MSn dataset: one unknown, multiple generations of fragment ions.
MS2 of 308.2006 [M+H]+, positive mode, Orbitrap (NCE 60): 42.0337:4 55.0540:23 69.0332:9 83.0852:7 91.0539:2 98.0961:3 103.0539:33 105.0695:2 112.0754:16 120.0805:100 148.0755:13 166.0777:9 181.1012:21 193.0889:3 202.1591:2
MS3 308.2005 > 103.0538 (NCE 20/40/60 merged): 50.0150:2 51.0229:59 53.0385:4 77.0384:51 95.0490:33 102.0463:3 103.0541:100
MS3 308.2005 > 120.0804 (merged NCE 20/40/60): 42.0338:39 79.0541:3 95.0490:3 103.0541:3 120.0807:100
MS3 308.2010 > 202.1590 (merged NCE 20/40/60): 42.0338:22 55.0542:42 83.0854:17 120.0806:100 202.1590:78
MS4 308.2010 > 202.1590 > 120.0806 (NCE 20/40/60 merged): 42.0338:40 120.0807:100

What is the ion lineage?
C21H26NO+ -(C13H19NO)-> C8H7+
C21H26NO+ -(C13H16O)-> C8H10N+
C21H26NO+ -(C7H6O)-> C14H20N+ -(C6H10)-> C8H10N+
Which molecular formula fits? C21H25NO
Enter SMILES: CC(C(=O)NC1CCCCC1)(c1ccccc1)c1ccccc1
Molecule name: N-cyclohexyl-2,2-diphenylpropanamide
